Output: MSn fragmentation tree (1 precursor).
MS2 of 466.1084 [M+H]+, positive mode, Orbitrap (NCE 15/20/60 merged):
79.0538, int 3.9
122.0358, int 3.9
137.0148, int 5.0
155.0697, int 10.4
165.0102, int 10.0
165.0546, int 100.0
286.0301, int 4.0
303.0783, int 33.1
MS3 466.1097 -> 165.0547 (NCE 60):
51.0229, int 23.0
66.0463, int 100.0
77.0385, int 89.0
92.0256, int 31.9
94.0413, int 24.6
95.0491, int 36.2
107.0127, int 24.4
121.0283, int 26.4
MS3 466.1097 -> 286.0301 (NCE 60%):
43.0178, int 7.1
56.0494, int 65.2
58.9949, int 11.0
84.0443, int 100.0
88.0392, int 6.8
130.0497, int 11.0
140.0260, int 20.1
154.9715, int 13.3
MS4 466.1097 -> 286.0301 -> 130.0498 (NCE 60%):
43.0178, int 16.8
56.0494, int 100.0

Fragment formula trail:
C22H25ClNO6S+ -(C13H16ClNO3S)-> C9H9O3+
C22H25ClNO6S+ -(C10H12O3)-> C12H13ClNO3S+ -(C7H5ClS)-> C5H8NO3+
Q: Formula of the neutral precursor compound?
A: C22H24ClNO6S
Q: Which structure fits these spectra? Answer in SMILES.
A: COc1ccc(C(=O)CC(SCC(NC(C)=O)C(=O)O)c2ccc(Cl)cc2)cc1OC
